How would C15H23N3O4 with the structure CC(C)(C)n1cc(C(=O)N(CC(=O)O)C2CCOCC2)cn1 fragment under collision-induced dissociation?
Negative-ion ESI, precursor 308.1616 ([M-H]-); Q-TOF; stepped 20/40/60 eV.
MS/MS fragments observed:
+ (0-5%): 67.031 [C3H3N2-], 97.041 [C4H5N2O-], 124.053 [C5H6N3O-], 181.101. ++ (5-30%): 123.093 [C7H11N2-], 180.112, 181.098, 234.162 [C13H20N3O-], 237.161, 264.172 [C14H22N3O2-]. +++ (30-100%): 208.109 [C10H14N3O2-], 308.162 [C15H22N3O4-].
